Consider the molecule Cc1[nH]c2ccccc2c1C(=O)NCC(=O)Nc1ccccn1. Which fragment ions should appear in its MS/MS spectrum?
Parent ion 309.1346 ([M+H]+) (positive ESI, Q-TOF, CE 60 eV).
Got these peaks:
226.0866	4
198.0917	2
158.0608	97	C10H8NO+
135.0553	4	C7H7N2O+
130.0657	100	C9H8N+
128.0498	8	C9H6N+
107.0605	5	C6H7N2+
104.0497	3
103.0544	44
95.0605	8	C5H7N2+
78.0335	5	C5H4N+
77.0387	18	C6H5+
